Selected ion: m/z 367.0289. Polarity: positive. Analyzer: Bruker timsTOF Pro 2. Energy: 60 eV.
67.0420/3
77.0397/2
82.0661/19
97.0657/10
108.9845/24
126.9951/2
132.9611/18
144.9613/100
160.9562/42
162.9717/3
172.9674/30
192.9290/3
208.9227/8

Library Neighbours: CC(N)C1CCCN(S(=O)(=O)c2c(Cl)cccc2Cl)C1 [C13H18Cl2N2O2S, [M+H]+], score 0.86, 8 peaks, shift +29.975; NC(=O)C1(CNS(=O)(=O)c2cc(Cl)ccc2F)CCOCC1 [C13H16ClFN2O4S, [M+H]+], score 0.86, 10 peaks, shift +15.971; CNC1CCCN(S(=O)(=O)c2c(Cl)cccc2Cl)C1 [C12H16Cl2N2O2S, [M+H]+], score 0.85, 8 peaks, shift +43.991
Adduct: [M+H]+
Candidate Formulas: C13H13Cl2F5O2 (+0.9 ppm), C13H16Cl2N2O4S (+2.3 ppm), C10H7FN10OS2 (-3.7 ppm), C11H12ClFN4O5S (+4.2 ppm), C11H6N6O9 (+5.5 ppm); 176 CHNOPSFCl formulas within 10 ppm
Formula: C13H16Cl2N2O4S
Fragments: 144.9613 C6H3Cl2+; 108.9845 C6H2Cl+; 82.0661 C5H8N+
Diagnostic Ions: 77.0397 = phenyl
Smiles: NC(=O)C1(CNS(=O)(=O)c2ccc(Cl)cc2Cl)CCOCC1
